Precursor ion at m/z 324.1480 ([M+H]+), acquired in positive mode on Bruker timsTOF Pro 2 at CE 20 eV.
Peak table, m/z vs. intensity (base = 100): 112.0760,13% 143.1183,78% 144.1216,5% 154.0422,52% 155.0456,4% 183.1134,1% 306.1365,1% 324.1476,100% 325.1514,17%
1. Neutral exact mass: 323.1401
2. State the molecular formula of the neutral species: C16H22ClN3O2
3. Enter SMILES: CNC(=O)C1CCN(C(=O)CNc2c(C)cccc2Cl)CC1
